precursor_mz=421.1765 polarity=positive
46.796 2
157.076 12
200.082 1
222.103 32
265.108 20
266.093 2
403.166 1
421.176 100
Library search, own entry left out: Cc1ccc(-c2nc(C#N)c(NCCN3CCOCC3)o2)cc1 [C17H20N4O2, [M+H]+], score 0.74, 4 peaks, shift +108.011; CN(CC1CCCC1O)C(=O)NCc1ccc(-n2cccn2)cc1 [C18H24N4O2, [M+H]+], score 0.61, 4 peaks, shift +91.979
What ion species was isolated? [M+H]+
Formula: C25H20N6O
Peak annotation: 265.108 C15H13N4O+; 222.103 C14H12N3+; 157.076 C10H9N2+
What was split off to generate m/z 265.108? C10H8N2
Which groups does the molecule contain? amide, benzene ring, indole
Which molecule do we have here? N'-[(1-methyl-1H-indol-3-yl)methylene]-1,5-diphenyl-1H-1,2,4-triazole-3-carbohydrazide
Structure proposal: c1cccc(-n2nc(C(=O)NN=Cc3cn(C)c4ccccc34)nc2-c2ccccc2)c1
Instrument: Orbitrap ID-X
CE: 20% (normalized)
